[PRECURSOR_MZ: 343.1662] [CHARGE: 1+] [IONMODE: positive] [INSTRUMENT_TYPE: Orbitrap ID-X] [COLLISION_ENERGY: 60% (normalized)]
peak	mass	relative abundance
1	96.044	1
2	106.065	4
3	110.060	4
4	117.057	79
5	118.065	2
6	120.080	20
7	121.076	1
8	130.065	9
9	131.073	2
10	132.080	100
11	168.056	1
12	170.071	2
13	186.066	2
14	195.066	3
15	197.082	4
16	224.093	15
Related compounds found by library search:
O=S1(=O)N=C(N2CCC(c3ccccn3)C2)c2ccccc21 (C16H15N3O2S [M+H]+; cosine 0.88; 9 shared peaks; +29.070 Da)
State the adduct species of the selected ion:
[M+H]+
What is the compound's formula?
C20H18N6
Fragment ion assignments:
132.080 C9H10N+; 120.080 C8H10N+; 117.057 C8H7N+
RDBE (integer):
15
Structure, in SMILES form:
c12cnn(-c3ccccc3)c1ncnc2N1CCC(c2ccccn2)C1
State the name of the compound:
2-(1-{1-phenyl-1H-pyrazolo[3,4-d]pyrimidin-4-yl}pyrrolidin-3-yl)pyridine
